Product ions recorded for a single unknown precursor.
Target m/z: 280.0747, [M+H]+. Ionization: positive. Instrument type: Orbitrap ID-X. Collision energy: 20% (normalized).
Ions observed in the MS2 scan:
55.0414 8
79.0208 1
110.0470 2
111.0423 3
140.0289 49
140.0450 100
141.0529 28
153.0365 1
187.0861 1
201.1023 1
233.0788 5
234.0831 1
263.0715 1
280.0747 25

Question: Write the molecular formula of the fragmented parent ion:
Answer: C12H14N3O3S+
Question: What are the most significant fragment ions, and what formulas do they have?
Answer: 233.0788 C11H11N3O3+; 141.0529 C5H7N3O2+; 140.0450 C5H6N3O2+; 140.0289 C7H8OS+; 111.0423 C4H5N3O+
Question: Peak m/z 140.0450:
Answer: C5H6N3O2+
Question: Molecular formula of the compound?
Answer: C12H13N3O3S
Question: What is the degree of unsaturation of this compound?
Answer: 8
Question: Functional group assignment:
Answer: nitro; thioether; benzene ring; imidazole
Question: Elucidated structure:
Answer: CSc1ccc(OCc2ncc([N+](=O)[O-])n2C)cc1
Question: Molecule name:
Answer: Fexinidazole
